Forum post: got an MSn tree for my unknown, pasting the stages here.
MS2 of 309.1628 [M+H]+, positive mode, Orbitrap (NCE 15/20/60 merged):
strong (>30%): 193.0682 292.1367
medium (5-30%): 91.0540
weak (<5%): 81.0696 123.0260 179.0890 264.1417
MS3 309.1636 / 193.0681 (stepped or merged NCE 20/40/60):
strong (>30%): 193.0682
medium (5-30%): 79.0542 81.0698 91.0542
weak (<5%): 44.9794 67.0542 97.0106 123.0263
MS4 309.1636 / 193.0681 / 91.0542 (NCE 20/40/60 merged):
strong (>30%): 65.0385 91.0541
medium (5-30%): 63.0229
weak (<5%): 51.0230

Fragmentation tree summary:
C16H25N2O2S+, minus C5H12N2O gives C11H13OS+
1. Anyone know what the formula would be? C16H24N2O2S
2. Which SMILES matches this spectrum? C(=O)(c1csc(C2CCCCC2)c1)N(CC(N)=O)C(C)C
